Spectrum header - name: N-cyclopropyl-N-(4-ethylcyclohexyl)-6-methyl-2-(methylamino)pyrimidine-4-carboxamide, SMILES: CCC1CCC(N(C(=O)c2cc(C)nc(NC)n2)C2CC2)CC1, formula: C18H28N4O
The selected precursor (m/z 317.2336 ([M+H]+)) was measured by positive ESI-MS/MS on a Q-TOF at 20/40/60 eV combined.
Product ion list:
large, > 30 %: 317.2342 [C18H29N4O+]. medium, 5–30 %: 162.1035 [C9H12N3+]; 190.0992 [C10H12N3O+]; 122.0721 [C6H8N3+]; 147.0798 [C10H11O+]; 207.1253 [C10H15N4O+]; 124.0877 [C6H10N3+]; 95.0608 [C5H7N2+]; 189.1144 [C10H13N4+]. small, ≤ 5 %: 161.0956 [C11H13O+]; 81.0451; 133.0765.
Collision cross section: 188.8
